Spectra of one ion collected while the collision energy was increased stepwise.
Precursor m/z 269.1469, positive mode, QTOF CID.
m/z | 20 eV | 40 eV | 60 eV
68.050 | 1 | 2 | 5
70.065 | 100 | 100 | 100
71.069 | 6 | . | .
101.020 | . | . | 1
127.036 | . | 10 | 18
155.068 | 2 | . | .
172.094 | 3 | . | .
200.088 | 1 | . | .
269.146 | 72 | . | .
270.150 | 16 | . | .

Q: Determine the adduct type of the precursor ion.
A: [M+H]+
Q: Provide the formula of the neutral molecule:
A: C14H18F2N2O
Q: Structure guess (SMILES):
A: CC(CNC(=O)C1CCCN1)c1ccc(F)c(F)c1
Q: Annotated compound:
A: N-[2-(3,4-difluorophenyl)propyl]pyrrolidine-2-carboxamide
